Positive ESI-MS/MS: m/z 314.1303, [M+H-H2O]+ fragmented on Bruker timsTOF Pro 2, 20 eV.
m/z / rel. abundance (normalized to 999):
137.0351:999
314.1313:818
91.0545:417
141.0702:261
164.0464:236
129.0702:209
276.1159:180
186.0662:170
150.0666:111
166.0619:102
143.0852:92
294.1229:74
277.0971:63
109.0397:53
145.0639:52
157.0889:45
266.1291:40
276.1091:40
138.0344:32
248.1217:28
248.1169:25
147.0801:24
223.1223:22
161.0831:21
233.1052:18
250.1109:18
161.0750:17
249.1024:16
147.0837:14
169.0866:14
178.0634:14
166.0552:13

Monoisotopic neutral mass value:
331.1332
Which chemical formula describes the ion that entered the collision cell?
C17H17FN3O2+
Are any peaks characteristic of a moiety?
91.0545 = benzyl/tropylium
Formula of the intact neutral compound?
C17H18FN3O3
Give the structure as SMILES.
Cn1ncc(C(=O)O)c1C(=O)N1CC(F)C(Cc2ccccc2)C1
